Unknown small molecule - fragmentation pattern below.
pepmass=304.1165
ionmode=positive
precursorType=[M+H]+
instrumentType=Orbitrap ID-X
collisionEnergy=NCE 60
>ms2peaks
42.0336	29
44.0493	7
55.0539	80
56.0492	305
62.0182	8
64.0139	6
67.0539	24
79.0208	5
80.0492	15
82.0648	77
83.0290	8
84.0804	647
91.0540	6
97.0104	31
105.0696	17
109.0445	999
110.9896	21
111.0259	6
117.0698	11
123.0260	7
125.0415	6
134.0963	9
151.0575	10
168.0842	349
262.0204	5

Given [M+H]+, one obtains M = 304.1165 - 1.0073 = 303.1092 Da.
21 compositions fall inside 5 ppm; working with C17H18FNOS (-0.3 ppm; RDBE 9).
Going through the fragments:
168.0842 C9H14NS+, loss of C8H5FO
109.0445 C7H6F+, loss of C10H13NOS; fluorobenzyl
97.0104 C5H5S+, loss of C12H14FNO
84.0804 C5H10N+, loss of C12H9FOS; tetrahydropyridinium (piperidine type)
82.0648 C5H8N+, loss of C12H11FOS
56.0492 C3H6N+, loss of C14H13FOS
55.0539 C4H7+, loss of C13H12FNOS
Annotation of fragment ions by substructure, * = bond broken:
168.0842 *N1CCC(c2ccsc2)CC1
109.0445 *Cc1ccc(F)cc1
97.0104 *C(*)c1ccsc1
84.0804 *C1CCN(*)CC1
So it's O=C(Cc1ccc(F)cc1)N1CCC(c2ccsc2)CC1, which fits C17H18FNOS.
